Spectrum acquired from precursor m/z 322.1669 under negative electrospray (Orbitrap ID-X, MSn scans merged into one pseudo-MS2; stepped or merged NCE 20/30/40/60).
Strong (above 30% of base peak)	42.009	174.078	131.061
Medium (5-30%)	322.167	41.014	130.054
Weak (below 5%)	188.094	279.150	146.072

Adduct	[M-H]-
Neutral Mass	323.1746
Precursor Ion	C18H20N5O-
Fragments	174.078 C8H8N5-
Formula	C18H21N5O
Rdbe	11
Groups	alcohol, benzene ring
Smiles	Cc1ccc(-n2nnnc2NCC(O)c2cc(C)cc(C)c2)cc1
